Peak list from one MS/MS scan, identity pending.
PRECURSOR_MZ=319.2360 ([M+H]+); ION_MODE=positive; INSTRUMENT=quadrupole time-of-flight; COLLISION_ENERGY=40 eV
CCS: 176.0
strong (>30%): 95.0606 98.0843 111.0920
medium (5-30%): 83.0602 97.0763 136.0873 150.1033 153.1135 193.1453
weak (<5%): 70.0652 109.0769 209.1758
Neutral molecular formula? C15H26N8
Moieties: tertiary amine, piperazine, imidazole
Elucidated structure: N1(Cc2nccn2C)CCN(Cc2nnnn2CCCC)CC1
What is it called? 1-[(1-butyl-1H-1,2,3,4-tetrazol-5-yl)methyl]-4-[(1-methyl-1H-imidazol-2-yl)methyl]piperazine
